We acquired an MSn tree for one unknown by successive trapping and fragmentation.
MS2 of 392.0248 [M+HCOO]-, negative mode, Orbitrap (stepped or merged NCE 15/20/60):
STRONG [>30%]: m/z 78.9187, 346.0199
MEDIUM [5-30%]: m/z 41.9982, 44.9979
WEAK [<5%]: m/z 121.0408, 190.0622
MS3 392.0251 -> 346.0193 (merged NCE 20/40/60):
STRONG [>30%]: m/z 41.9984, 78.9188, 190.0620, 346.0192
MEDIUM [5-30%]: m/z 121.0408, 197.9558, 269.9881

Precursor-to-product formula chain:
C16H15BrN3O4- -(CH2O2)-> C15H13BrN3O2-
Q: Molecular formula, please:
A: C15H14BrN3O2
Q: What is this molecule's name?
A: N-{2-[(2-bromobenzoyl)amino]ethyl}isonicotinamide
Q: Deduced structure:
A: O=C(NCCNC(=O)c1ccncc1)c1ccccc1Br
